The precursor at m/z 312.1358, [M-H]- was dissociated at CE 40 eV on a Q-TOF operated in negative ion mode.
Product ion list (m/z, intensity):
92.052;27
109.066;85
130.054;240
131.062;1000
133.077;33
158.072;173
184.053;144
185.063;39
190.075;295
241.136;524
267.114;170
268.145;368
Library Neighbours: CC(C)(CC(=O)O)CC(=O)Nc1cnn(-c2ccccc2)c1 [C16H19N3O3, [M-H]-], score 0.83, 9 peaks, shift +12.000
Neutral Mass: 313.1426
Candidate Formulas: C17H19N3O3 (+1.4 ppm), C12H22F3N3OS (-1.6 ppm), C14H26ClF2NS (-3.8 ppm), C12H19F4N3O2 (+5.5 ppm); 35 CHNOPSFCl formulas within 10 ppm
Formula: C17H19N3O3
Neutral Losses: CO2 (carbon dioxide) to 268.145; CH3NO (formamide (or NH3 + CO)) to 267.114
Groups: carboxylic acid, amide, benzene ring, pyrazole
Smiles: O=C(O)C1CCCC(C(=O)Nc2cnn(-c3ccccc3)c2)C1
